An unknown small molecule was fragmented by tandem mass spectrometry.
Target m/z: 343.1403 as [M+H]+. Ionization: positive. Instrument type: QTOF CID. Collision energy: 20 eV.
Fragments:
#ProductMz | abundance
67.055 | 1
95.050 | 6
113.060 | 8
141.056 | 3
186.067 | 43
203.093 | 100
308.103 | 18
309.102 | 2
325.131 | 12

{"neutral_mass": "342.1328", "precursor_ion": "C17H19N4O4+", "fragments": "325.131 C17H17N4O3+; 308.103 C17H14N3O3+; 203.093 C10H11N4O+; 186.067 C10H8N3O+; 113.060 C6H9O2+", "neutral_losses": "H2O (water) to 325.131", "formula": "C17H18N4O4", "rdbe": "11", "groups": "carboxylic acid; amide; benzene ring; pyrazole", "smiles": "NC(=O)c1ccn(-c2ccccc2NC(=O)C2CCC(C(=O)O)C2)n1"}
